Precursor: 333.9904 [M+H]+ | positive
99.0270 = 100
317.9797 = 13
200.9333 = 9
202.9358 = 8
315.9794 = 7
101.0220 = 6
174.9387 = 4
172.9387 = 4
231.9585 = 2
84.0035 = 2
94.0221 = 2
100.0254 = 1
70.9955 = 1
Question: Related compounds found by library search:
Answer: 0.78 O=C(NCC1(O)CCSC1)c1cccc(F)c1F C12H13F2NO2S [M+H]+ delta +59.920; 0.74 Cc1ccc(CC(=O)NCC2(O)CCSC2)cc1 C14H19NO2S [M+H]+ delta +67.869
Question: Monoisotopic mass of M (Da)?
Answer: 332.9834
Question: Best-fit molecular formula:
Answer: C12H13BrFNO2S
Question: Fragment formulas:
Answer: 315.9794 C12H12BrFNOS+, 172.9387 C6H3BrF+
Question: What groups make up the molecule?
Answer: amide; alcohol; thioether; benzene ring; aryl fluoride; aryl bromide
Question: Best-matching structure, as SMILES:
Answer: O=C(NCC1(O)CCSC1)c1cc(Br)ccc1F
Question: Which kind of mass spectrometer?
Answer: Bruker timsTOF Pro 2
Question: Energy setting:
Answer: stepped 20/40/60 eV
Question: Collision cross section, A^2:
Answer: 163.3
